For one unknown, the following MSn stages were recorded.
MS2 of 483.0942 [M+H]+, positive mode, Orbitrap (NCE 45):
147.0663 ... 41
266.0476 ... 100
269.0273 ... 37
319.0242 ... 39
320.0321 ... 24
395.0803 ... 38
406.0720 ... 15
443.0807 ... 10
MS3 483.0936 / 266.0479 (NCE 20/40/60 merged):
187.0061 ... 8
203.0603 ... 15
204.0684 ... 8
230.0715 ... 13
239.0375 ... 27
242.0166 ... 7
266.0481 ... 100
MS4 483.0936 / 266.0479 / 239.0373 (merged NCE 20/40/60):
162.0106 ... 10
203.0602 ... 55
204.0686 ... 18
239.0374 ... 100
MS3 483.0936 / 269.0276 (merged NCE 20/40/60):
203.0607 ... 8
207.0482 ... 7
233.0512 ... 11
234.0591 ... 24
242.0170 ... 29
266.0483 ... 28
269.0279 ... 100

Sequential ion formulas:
C23H15ClF3N6O+, minus C8H6F3N3O gives C15H9ClN3+, minus CHN gives C14H8ClN2+
Question: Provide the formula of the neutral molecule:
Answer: C23H14ClF3N6O
Question: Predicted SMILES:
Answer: [O-][n+]1cccc(-c2nc3c(Cl)cccc3cc2C(Nc2ncnc3cccnc23)C(F)(F)F)c1
Question: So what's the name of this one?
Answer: Seletalisib
